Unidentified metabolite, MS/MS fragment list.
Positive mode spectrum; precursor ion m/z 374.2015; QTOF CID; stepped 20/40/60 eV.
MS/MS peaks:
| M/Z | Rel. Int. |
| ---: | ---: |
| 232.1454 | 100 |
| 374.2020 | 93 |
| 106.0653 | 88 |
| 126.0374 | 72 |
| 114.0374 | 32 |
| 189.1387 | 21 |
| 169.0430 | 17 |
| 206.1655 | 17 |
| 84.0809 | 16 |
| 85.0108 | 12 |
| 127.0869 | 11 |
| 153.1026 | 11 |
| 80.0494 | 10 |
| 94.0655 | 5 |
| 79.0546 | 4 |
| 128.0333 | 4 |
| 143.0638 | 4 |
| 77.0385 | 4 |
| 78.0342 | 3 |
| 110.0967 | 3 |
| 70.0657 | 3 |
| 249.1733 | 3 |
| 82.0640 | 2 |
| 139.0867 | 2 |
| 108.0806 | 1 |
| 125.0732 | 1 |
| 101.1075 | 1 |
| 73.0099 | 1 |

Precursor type [M+H]+; M(neutral) = 374.2015 - 1.0073 = 373.1942 Da.
The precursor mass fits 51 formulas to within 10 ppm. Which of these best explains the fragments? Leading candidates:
C16H28FN5O2S -1.5 ppm, 99%
C19H27N5OS +1.6 ppm, 97%
C17H32N3O2PS -2.8 ppm, 97%
C18H32ClN3OS -3.3 ppm, 75%
Coverage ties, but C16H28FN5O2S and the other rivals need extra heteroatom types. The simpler C19H27N5OS is right (+1.6 ppm; RDBE 9).
Which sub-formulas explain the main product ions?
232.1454 C13H18N3O+, loss of C6H10N2S
206.1655 C12H20N3+, loss of C7H8N2OS
189.1387 C12H17N2+, loss of C7H11N3OS
169.0430 C7H9N2OS+, loss of C12H19N3
126.0374 C6H8NS+, loss of C13H20N4O
114.0374 C5H8NS+, loss of C14H20N4O
106.0653 C7H8N+, loss of C12H20N4OS
Fragment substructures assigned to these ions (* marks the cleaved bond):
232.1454 *C(=O)NC1CCN(C(C)c2ccncc2)CC1
206.1655 *NC1CCN(C(C)c2ccncc2)CC1
189.1387 *C1CCN(C(C)c2ccncc2)CC1
169.0430 *C(=O)NCc1sc(C)nc1C
Result: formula C19H27N5OS, SMILES Cc1nc(C)c(CNC(=O)NC2CCN(C(C)c3ccncc3)CC2)s1
